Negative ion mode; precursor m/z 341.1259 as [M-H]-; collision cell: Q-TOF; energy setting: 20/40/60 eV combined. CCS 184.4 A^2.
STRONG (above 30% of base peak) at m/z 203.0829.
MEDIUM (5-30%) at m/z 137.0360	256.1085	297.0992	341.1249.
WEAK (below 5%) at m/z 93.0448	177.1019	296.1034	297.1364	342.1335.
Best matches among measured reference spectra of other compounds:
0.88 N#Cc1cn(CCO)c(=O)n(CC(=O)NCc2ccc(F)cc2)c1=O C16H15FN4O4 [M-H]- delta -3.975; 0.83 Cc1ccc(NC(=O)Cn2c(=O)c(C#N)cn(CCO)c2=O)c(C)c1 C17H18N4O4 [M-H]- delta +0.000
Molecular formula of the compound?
C17H18N4O4
Loss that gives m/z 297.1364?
CO2
Molecule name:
2-[5-cyano-3-(2-hydroxyethyl)-2,6-dioxo-1,2,3,6-tetrahydropyrimidin-1-yl]-N-(2-ethylphenyl)acetamide
Structural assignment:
CCc1ccccc1NC(=O)Cn1c(=O)c(C#N)cn(CCO)c1=O
